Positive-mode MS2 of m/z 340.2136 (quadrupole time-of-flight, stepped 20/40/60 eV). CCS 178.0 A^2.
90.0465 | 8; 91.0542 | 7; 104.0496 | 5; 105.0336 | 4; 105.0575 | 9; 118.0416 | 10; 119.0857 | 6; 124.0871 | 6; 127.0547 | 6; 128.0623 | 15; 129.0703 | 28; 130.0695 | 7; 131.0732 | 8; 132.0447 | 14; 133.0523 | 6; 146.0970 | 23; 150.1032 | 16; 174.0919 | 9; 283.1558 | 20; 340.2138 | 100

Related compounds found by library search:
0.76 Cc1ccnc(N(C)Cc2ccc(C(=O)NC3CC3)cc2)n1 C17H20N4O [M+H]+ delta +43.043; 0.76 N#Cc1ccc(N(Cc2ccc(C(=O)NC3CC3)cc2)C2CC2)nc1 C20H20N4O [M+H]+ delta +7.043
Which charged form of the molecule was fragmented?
[M+H]+
Proposed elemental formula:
C19H25N5O
From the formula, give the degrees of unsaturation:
10
Q: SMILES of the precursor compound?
CCc1nc2n(n1)CC(NCc1ccc(C(=O)NC3CC3)cc1)CC2
Best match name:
N-cyclopropyl-4-[({2-ethyl-5H,6H,7H,8H-[1,2,4]triazolo[1,5-a]pyridin-6-yl}amino)methyl]benzamide
